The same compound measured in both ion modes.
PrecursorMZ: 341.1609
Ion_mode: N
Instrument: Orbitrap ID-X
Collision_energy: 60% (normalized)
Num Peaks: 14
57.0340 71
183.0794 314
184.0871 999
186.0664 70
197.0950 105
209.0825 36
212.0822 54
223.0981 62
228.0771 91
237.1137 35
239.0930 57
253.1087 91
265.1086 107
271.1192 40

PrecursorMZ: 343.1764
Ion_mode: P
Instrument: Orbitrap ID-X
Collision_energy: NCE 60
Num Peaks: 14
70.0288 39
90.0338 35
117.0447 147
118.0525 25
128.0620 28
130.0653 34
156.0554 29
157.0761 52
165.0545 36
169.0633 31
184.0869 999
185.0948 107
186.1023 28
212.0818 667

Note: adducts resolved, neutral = 342.1682 from 341.1609 as [M-H]-, 342.1691 from 343.1764 as [M+H]+.
Formula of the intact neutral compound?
C18H22N4O3
Fragment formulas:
from the [M-H]- precursor, 265.1086 C15H13N4O-, 253.1087 C14H13N4O-, 228.0771 C12H10N3O2-, 184.0871 C11H10N3-, 183.0794 C11H9N3-
Assigned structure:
O=C(c1ccc(-c2n[nH]c(C3CC3)n2)cc1)N1CCOCC1CCO
